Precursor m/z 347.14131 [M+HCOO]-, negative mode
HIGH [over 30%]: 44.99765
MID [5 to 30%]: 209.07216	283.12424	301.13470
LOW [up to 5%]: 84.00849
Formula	C17H19FN2O2
Neutral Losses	CH2O2 (formic acid from the adduct) to 301.13470
Smiles	O=C(NCc1ccc(F)cc1)NCC(O)Cc1ccccc1
Instrument	Orbitrap ID-X
Collision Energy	NCE 20%
